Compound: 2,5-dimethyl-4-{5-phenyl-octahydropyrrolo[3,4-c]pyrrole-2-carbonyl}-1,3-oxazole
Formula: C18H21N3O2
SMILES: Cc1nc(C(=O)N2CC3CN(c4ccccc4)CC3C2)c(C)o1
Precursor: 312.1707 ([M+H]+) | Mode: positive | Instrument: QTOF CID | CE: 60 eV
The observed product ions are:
* 77.0387 -> 10.4
* 80.0496 -> 3.3
* 82.0290 -> 89.5
* 84.0437 -> 4.5
* 96.0450 -> 11.2
* 104.0490 -> 5.8
* 105.0575 -> 3.3
* 106.0654 -> 9.5
* 108.0450 -> 3.3
* 120.0809 -> 16.2
* 124.0399 -> 100.0
* 126.0556 -> 4.7
* 143.0735 -> 6.8
* 144.0809 -> 12.2
* 156.0820 -> 6.4
* 158.0973 -> 4.2
